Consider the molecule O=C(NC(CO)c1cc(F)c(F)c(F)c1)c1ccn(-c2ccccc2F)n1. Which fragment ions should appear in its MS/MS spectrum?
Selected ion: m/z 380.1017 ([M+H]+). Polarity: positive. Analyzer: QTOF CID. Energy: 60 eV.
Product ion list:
189.046:100 134.041:44 160.044:19 141.045:12 127.036:10 107.030:8 137.020:7 114.034:5 157.027:5 95.030:5
CCS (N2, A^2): 185.1
